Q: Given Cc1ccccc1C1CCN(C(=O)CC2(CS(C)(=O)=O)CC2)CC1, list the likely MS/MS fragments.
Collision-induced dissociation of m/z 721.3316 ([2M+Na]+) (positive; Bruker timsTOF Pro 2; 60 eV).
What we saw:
{"msms": [[202.1233, 8], [372.1614, 100, "C19H27NNaO3S+"]]}
CCS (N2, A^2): 267.1
